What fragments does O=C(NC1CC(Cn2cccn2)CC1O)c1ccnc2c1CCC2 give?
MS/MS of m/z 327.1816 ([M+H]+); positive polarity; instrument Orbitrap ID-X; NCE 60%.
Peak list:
# TALL, > 30 %
69.0444,79.0539,91.0539,118.0648,136.0753,146.0597
# MEDIUM, 5–30 %
85.0518,95.0488,117.0569,120.0804,131.0727,132.0805,137.0593,146.0962,163.0865
# SHORT, ≤ 5 %
96.0802,97.0646,105.0443,105.0697,119.0727
